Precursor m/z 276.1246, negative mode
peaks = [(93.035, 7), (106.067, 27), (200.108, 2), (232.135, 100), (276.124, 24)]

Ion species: [M-H]-. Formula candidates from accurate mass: C15H19NO4 (+1.7 ppm), C6H18F3N7S (+8.0 ppm), C15H20ClN3 (-9.7 ppm); 15 CHNOPSFCl formulas within 10 ppm. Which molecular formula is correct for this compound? C15H19NO4. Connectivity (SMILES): C1CC(CC(=O)Nc2ccc(C(=O)O)c(C)c2)(OC)C1. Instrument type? Bruker timsTOF Pro 2. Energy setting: 20/40/60 eV combined. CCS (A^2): 173.3.
